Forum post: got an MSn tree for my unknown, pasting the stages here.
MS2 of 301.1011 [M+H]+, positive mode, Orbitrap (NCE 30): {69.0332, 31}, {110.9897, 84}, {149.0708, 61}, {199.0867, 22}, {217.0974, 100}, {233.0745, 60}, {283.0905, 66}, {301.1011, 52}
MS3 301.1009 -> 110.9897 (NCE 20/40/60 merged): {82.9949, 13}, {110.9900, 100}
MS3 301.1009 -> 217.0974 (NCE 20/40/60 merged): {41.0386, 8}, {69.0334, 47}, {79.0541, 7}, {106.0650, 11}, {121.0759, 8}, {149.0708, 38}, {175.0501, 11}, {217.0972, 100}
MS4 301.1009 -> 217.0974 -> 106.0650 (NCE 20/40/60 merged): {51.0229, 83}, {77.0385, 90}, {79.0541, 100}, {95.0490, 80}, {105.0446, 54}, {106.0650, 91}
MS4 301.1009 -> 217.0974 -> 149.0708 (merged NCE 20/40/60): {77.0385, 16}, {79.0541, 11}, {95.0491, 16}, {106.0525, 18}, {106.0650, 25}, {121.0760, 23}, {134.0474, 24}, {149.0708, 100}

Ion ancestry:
C16H17N2O2S+ -(C11H14N2O)-> C5H3OS+
C16H17N2O2S+ -(C4H4S)-> C12H13N2O2+ -(C5H5NO2)-> C7H8N+
C16H17N2O2S+ -(C4H4S)-> C12H13N2O2+ -(C4H4O)-> C8H9N2O+
So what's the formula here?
C16H16N2O2S
Proposed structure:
Cc1c(NC(=O)c2cccs2)cccc1NC(=O)C1CC1
Identify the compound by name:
N-{3-[(cyclopropylcarbonyl)amino]-2-methylphenyl}thiophene-2-carboxamide
